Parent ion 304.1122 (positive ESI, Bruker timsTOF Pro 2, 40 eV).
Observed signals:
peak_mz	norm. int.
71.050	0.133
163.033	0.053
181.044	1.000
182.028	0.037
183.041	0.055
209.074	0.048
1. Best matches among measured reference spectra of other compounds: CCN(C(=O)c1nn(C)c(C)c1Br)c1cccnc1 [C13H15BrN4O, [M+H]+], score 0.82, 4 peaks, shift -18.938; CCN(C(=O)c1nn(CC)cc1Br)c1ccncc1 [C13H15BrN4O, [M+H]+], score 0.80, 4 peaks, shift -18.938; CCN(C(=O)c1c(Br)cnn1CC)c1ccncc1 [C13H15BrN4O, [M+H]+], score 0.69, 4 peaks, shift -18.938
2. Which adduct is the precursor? [M+H]+
3. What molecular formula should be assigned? C15H17N3O2S
4. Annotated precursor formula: C15H18N3O2S+
5. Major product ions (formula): 209.074 C10H13N2OS+, 182.028 C8H8NO2S+, 181.044 C8H9N2OS+, 163.033 C8H7N2S+, 71.050 C4H7O+
6. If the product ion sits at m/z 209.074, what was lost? C5H5NO
7. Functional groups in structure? amide, pyridine, thiazole
8. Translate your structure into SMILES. CCN(C(=O)c1csc(C2CCCO2)n1)c1ccncc1
9. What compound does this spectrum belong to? N-ethyl-2-(oxolan-2-yl)-N-(pyridin-4-yl)-1,3-thiazole-4-carboxamide
